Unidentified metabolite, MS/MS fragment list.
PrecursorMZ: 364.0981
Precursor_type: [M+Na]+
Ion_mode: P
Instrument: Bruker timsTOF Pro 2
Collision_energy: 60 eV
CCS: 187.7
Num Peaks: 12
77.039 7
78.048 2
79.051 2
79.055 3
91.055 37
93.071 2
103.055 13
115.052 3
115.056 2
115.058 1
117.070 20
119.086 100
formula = C19H19NO3S
smiles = Cc1ccc(C)c(CS(=O)(=O)Cc2cc(-c3ccccc3)on2)c1
